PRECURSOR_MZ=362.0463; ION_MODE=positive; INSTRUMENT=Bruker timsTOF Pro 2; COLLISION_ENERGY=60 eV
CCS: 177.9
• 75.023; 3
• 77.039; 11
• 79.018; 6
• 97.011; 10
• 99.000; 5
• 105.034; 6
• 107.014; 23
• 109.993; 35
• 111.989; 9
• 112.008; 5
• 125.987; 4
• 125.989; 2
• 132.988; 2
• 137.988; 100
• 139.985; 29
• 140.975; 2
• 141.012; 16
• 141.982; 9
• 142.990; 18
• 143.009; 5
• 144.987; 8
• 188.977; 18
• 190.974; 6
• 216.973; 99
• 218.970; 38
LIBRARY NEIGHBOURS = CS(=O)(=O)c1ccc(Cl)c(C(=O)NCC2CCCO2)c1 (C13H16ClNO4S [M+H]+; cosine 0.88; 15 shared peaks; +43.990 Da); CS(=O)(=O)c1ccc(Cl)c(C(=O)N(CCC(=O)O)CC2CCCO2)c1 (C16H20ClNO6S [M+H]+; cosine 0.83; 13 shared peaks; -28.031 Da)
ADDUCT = [M+H]+
FORMULA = C14H16ClNO6S
FRAGMENTS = 216.973 C8H6ClO3S+, 188.977 C7H6ClO2S+, 141.012 C7H6ClO+, 107.014 C6H3O2+, 105.034 C7H5O+, 79.018 C5H3O+, 77.039 C6H5+
DIAGNOSTIC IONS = 105.034 = benzoyl; 77.039 = phenyl
SMILES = CS(=O)(=O)c1ccc(Cl)c(C(=O)N2CCOC(CC(=O)O)C2)c1
